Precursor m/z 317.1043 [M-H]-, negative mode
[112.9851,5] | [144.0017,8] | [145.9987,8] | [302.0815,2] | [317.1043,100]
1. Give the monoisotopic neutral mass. 318.1117
2. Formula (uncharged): C18H14N4O2
3. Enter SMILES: COc1cccc(-c2cc(=O)n3[nH]c(-c4ccccc4)nc3n2)c1
4. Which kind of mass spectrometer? Orbitrap ID-X
5. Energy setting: NCE 20%
